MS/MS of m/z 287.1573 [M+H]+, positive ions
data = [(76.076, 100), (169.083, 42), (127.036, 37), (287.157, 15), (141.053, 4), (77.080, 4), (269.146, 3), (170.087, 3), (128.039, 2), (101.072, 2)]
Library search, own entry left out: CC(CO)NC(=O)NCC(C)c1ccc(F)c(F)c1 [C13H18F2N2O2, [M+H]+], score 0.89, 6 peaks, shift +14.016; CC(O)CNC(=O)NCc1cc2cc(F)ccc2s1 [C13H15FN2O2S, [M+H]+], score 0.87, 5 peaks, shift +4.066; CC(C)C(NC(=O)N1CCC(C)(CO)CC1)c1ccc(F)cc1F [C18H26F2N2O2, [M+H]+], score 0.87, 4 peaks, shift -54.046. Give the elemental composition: C14H20F2N2O2. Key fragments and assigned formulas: 169.083 C10H11F2+, 127.036 C7H5F2+, 76.076 C3H10NO+. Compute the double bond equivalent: 5. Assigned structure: CC(O)CNC(=O)NC(c1ccc(F)cc1F)C(C)C. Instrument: Bruker timsTOF Pro 2. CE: 20 eV. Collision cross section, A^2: 165.1.
